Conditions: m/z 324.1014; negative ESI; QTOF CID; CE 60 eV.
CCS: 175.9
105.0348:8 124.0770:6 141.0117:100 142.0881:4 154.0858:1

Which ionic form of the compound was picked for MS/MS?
[M-H]-
Anyone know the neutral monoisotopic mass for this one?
325.1081
Molecular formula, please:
C16H20ClNO4
What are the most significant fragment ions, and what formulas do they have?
142.0881 C7H12NO2-; 141.0117 C7H6ClO-; 124.0770 C7H10NO-; 105.0348 C7H5O-
Going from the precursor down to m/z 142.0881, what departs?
C9H7ClO2
Compute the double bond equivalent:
7
Inferred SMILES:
O=C(O)C1CCC(NC(=O)COc2ccc(Cl)cc2C)CC1
